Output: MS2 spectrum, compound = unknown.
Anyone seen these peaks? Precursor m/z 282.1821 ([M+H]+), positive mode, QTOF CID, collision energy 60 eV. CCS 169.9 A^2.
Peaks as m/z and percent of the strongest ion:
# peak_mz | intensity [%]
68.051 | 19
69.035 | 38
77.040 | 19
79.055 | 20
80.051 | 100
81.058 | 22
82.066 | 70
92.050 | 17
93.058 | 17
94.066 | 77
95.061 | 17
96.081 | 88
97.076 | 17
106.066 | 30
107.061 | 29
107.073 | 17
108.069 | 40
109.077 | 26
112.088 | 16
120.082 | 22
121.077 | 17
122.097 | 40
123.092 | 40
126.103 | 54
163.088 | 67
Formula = C14H23N3O3
Smiles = C1CN(CC(O)COC)CCC1c1noc(C2CC2)n1
